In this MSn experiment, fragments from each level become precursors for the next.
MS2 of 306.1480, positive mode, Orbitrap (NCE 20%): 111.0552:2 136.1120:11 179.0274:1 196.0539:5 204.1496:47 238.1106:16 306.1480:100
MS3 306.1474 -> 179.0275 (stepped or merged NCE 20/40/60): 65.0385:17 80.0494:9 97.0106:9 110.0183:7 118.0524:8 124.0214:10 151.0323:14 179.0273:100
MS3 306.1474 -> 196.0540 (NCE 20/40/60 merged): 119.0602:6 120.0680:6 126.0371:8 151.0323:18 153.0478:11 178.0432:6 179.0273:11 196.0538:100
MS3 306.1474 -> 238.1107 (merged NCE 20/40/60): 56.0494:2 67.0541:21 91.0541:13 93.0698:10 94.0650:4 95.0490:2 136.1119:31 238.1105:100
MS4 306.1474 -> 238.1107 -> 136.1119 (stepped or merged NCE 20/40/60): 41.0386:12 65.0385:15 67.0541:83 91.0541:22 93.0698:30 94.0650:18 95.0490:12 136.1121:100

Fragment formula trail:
C15H21ClN5+ -(C3H4N2)-> C12H17ClN3+ -(C3H3ClN2)-> C9H14N+
{"adduct": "[M+H]+", "formula": "C15H20ClN5", "smiles": "Clc1cnn(C2CC3CCC(C2)N3CCn2cccn2)c1"}
